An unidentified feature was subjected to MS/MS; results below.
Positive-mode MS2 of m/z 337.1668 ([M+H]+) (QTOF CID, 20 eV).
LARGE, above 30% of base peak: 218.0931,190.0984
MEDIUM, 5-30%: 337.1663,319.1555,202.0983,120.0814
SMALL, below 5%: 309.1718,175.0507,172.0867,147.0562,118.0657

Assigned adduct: [M+H]+. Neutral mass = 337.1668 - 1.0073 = 336.1595 Da.
43 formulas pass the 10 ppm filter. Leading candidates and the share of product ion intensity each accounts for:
C16H21FN4O3 -0.7 ppm, 100%
C17H25N2O3P -2.2 ppm, 99%
C19H20N4O2 +2.7 ppm, 100%
C12H17FN10O +7.3 ppm, 100%
Result: C19H20N4O2 (+2.7 ppm, RDBE 12). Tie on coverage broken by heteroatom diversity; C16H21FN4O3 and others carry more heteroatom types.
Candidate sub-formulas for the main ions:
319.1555 C19H19N4O+, loss of water (H2O)
218.0931 C11H12N3O2+, loss of C8H9N
202.0983 C11H12N3O+, loss of C8H9NO
190.0984 C10H12N3O+, loss of C9H9NO
120.0814 C8H10N+, loss of C11H11N3O2
Portions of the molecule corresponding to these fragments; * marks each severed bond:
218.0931 *C(=O)c1cccnc1N1CC(=O)NC(C)C1
190.0984 *c1cccnc1N1CC(=O)NC(C)C1
120.0814 *N1CCc2ccccc21
Our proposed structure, CC1CN(c2ncccc2C(=O)N2CCc3ccccc32)CC(=O)N1, matches the formula C19H20N4O2.
